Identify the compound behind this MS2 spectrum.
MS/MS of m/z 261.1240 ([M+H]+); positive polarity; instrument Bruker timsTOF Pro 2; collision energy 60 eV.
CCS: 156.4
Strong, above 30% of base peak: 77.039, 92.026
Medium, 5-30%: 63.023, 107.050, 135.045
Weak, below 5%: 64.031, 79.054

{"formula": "C14H16N2O3", "smiles": "COc1ccc(C(=O)N(C)Cc2cc(C)on2)cc1"}
